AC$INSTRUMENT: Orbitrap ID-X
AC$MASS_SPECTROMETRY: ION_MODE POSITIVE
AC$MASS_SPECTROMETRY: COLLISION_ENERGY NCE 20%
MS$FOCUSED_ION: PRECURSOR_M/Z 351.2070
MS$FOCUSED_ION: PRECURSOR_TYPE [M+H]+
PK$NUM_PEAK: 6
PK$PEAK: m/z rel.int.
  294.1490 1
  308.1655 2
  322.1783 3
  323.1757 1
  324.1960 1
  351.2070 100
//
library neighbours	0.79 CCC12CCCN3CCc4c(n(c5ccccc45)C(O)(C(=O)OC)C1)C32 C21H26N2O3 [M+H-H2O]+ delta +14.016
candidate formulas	C22H26N2O2 (+0.8 ppm), C16H32Cl2N4 (-1.9 ppm), C17H27ClN6 (+3.3 ppm), C17H26F4N2O (+4.6 ppm); 17 CHNOPSFCl formulas within 5 ppm
formula	C22H26N2O2
precursor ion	C22H27N2O2+
class	Alkaloids and derivatives > Eburnan-type alkaloids
name	vinpocetine
smiles	CCOC(=O)C1=CC2(CC)CCCN3CCc4c(n1c1ccccc41)C32
reported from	Catharanthus roseus
